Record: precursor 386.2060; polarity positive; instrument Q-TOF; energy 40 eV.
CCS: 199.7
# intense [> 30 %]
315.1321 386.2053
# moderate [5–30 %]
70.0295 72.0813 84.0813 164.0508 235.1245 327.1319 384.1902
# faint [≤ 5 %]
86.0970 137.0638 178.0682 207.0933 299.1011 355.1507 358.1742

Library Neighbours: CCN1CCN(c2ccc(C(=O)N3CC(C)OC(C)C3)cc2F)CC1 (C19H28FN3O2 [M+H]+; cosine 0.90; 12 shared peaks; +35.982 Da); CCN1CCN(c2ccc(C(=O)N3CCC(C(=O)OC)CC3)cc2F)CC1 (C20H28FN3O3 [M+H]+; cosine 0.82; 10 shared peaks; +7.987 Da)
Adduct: [M+H]+
Neutral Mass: 385.1977
Candidate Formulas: C15H28N7O3P (-1.0 ppm), C19H26F3N3O2 (+2.6 ppm), C19H29F2N3OS (-3.2 ppm), C14H24F5N7 (-6.8 ppm), C17H34ClFNO3P (+10.0 ppm); 63 CHNOPSFCl formulas within 10 ppm
Formula: C19H26F3N3O2
Fragments: 327.1319 C16H18F3N2O2+; 315.1321 C15H18F3N2O2+; 235.1245 C13H16FN2O+; 207.0933 C11H12FN2O+; 164.0508 C9H7FNO+; 84.0813 C5H10N+; 72.0813 C4H10N+; 70.0295 C3H4NO+
Groups: amide; tertiary amine; aniline nitrogen; benzene ring; piperazine; morpholine; aryl fluoride
Smiles: CCN1CCN(c2ccc(C(=O)N3CCOCC3CC(F)F)cc2F)CC1
